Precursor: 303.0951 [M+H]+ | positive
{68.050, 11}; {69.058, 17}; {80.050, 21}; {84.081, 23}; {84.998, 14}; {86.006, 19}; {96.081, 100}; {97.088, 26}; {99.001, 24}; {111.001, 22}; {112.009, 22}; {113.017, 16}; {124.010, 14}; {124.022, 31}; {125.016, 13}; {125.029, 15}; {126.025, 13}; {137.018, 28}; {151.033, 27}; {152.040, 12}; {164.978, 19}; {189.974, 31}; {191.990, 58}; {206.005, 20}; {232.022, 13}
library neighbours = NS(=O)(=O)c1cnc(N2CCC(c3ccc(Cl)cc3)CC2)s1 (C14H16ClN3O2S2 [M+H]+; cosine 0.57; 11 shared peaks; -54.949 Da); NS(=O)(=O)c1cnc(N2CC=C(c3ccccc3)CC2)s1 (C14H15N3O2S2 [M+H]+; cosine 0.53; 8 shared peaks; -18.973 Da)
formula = C11H18N4O2S2
precursor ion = C11H19N4O2S2+
fragments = 191.990 C4H6N3O2S2+, 189.974 C4H4N3O2S2+, 151.033 C7H7N2S+, 137.018 C6H5N2S+, 124.022 C6H6NS+, 99.001 C3H3N2S+, 96.081 C6H10N+, 84.081 C5H10N+
smiles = NS(=O)(=O)c1cnc(N2CCC(N3CCCC3)C2)s1
instrument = Bruker timsTOF Pro 2
collision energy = 60 eV
ccs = 168.7
